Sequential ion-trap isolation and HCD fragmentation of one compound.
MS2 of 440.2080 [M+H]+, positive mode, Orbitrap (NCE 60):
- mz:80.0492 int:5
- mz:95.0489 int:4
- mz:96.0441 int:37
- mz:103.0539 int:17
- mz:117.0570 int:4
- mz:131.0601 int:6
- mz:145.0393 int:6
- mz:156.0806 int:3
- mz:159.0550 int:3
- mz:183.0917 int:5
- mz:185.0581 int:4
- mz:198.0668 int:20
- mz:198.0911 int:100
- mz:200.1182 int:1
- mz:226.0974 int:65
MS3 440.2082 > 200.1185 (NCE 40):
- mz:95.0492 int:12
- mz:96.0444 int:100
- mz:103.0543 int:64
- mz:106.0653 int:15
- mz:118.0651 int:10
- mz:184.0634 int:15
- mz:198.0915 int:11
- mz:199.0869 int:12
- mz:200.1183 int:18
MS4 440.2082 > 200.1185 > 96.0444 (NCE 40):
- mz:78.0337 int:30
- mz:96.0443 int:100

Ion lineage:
C26H26N5O2+ -(C14H12N2O2)-> C12H14N3+
{"formula": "C26H25N5O2", "smiles": "O=C(Nc1cc(C2CC2)nn1-c1ccccc1)NC(Cn1ccccc1=O)c1ccccc1", "name": "3-(3-cyclopropyl-1-phenyl-1H-pyrazol-5-yl)-1-[2-(2-oxo-1,2-dihydropyridin-1-yl)-1-phenylethyl]urea"}
